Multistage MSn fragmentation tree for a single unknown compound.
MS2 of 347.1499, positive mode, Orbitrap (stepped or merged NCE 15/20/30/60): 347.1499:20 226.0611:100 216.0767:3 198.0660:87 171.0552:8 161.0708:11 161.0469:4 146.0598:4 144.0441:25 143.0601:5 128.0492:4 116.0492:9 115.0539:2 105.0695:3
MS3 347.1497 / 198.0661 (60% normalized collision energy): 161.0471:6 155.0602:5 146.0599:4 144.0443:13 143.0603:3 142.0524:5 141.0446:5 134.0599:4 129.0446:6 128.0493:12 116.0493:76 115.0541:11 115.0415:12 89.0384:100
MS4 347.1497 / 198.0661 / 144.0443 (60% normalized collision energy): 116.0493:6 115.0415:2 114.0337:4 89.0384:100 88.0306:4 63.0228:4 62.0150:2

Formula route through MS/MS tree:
C20H19N4O2+, minus C9H11NO gives C11H8N3O+, minus C2H2N2 gives C9H6NO+
Adduct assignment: [M+H]+. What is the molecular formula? C20H18N4O2. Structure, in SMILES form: O=C(Cn1c(-c2nnco2)cc2ccccc21)NCCc1ccccc1.
